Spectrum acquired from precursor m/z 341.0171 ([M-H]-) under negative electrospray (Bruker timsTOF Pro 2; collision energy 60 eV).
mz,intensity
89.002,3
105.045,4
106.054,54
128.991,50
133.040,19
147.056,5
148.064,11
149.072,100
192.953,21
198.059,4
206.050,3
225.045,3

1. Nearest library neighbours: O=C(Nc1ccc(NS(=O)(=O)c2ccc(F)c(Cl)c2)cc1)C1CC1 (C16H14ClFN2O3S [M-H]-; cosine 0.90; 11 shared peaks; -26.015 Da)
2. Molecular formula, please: C14H12ClFN2O3S
3. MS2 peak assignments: 149.072 C8H9N2O-, 128.991 C6H3ClF-, 106.054 C6H6N2-
4. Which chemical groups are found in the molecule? amide, aniline nitrogen, sulfonamide, benzene ring, aryl fluoride, aryl chloride
5. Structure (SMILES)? CC(=O)Nc1ccc(NS(=O)(=O)c2ccc(F)c(Cl)c2)cc1
